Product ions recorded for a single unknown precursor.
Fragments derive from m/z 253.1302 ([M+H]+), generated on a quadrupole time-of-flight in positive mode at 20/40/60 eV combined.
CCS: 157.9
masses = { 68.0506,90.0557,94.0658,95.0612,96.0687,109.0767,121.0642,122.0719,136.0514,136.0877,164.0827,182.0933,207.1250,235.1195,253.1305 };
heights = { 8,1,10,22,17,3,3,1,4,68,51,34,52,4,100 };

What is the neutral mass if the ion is [M+H]+? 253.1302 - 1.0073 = 252.1229 Da.
With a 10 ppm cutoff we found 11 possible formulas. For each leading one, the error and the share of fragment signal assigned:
C11H16N4O3 +2.7 ppm, 97%
C11H24O2S2 +4.6 ppm, 20%
C6H17ClN8O +6.1 ppm, 38%
C9H13FN8 -7.1 ppm, 45%
Under C11H16N4O3, m/z 164.0827 reads as C8H10N3O+; under C9H13FN8 it has no valid formula.
With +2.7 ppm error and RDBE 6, C11H16N4O3 fits the fragments better than the alternatives.
Taking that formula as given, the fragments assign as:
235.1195 C11H15N4O2+, loss of water (H2O)
207.1250 C10H15N4O+, loss of formic acid (or H2O + CO) (CH2O2)
164.0827 C8H10N3O+, loss of C3H7NO2
136.0877 C7H10N3+, loss of C4H7NO3
136.0514 C6H6N3O+, loss of C5H11NO2
68.0506 C4H6N+, loss of C7H11N3O3
For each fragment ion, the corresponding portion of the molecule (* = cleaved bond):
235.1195 *C(=O)CN(C)C(=O)Cc1nc(C2CC2)nn1C
207.1250 *CN(C)C(=O)Cc1nc(C2CC2)nn1C
164.0827 *C(=O)Cc1nc(C2CC2)nn1C
136.0877 *Cc1nc(C2CC2)nn1C
Solution: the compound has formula C11H16N4O3 and SMILES CN(CC(=O)O)C(=O)Cc1nc(C2CC2)nn1C.
